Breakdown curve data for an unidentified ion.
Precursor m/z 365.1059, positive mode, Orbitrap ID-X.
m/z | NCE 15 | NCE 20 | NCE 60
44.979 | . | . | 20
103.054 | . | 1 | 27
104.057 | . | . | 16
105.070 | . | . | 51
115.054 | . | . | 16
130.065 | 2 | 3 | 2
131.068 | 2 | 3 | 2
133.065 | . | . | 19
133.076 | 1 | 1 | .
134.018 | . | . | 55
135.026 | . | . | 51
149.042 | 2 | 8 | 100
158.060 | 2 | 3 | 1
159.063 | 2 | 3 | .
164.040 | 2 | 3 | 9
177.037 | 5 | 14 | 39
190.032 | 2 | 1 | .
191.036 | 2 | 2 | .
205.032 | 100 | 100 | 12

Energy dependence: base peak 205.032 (C11H9O2S+) at low CE -> 149.042 (C9H9S+) at high CE.
Which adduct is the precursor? [M+H]+
What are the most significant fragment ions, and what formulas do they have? 205.032 C11H9O2S+; 177.037 C10H9OS+; 149.042 C9H9S+; 133.065 C9H9O+; 115.054 C9H7+; 103.054 C8H7+; 44.979 CHS+
Identify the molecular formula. C19H16N4O2S
Structure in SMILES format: Cc1ccc(-n2nnnc2SCc2cc(=O)oc3cc(C)ccc23)cc1
